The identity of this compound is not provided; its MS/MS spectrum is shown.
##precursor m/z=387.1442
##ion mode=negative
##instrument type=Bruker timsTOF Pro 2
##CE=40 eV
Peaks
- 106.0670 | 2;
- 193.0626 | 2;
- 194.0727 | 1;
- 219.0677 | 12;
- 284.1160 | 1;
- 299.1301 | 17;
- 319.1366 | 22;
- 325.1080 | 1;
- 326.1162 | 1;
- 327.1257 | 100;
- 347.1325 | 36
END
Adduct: [M-H]-
Formula: C20H19F3N4O
Smiles: O=C(Nc1ccc(-c2cn3cccnc3n2)cc1)C1CCCCC1C(F)(F)F
Name: rac-(1R,2R)-N-(4-{imidazo[1,2-a]pyrimidin-2-yl}phenyl)-2-(trifluoromethyl)cyclohexane-1-carboxamide
